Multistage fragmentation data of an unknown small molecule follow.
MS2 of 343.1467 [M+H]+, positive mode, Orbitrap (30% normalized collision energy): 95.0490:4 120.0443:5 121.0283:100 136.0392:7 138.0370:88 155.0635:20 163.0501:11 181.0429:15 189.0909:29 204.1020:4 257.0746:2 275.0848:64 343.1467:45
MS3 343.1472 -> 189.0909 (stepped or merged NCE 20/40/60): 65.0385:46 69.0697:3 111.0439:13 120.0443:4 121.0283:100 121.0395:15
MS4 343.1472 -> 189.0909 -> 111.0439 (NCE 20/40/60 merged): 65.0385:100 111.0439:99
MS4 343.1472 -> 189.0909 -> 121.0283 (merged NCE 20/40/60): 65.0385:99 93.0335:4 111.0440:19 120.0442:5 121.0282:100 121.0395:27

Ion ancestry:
C19H23N2O2S+ -(C7H10N2S)-> C12H13O2+ -(C5H8)-> C7H5O2+
Question: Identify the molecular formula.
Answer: C19H22N2O2S
Question: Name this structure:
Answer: 4-(cyclopentyloxy)-N'-[(5-ethyl-2-thienyl)methylene]benzohydrazide
Question: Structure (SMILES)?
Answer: CCc1ccc(C=NNC(=O)c2ccc(OC3CCCC3)cc2)s1
